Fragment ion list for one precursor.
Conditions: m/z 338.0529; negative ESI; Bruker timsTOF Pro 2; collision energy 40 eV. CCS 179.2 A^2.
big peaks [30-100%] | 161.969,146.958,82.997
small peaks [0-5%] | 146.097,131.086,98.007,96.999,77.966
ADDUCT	[M-H]-
FORMULA	C15H17NO4S2
SMILES	Cc1cc(C)cc(CC(NS(=O)(=O)c2ccsc2)C(=O)O)c1
